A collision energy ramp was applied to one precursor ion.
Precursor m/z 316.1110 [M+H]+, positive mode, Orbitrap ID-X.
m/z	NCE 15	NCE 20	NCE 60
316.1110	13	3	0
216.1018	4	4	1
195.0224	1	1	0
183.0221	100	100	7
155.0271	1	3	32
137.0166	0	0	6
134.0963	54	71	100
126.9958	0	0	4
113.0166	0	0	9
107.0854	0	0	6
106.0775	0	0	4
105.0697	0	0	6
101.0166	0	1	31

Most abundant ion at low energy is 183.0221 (C7H7N2O2S+); at high energy it is 134.0963 (C9H12N+).
- Which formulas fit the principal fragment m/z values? 183.0221 C7H7N2O2S+; 155.0271 C6H7N2OS+; 134.0963 C9H12N+; 101.0166 C3H5N2S+
- Anyone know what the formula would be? C16H17N3O2S
- Proposed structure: Cc1cc(C)cc(N2CC(C(=O)Nc3nccs3)CC2=O)c1
